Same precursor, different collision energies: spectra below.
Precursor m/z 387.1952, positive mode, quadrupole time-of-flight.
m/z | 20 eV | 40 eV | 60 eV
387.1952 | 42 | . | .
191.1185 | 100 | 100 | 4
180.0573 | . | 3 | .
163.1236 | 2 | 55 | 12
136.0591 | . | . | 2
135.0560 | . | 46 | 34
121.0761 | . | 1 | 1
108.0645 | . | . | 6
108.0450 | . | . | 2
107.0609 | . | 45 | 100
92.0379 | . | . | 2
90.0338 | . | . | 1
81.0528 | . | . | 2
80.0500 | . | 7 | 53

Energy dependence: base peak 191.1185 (C11H15N2O+) at low CE -> 107.0609 (C6H7N2+) at high CE.
1. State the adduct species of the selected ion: [M+H]+
2. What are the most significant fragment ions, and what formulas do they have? 191.1185 C11H15N2O+; 163.1236 C10H15N2+; 135.0560 C7H7N2O+; 107.0609 C6H7N2+; 80.0500 C5H6N+
3. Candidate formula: C21H27ClN4O
4. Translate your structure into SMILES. CC(C)Cn1ncc(C(=O)NC2CCN(c3ccc(Cl)cc3)C2)c1C1CC1
5. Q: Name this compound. N-[1-(4-chlorophenyl)pyrrolidin-3-yl]-5-cyclopropyl-1-(2-methylpropyl)-1H-pyrazole-4-carboxamide
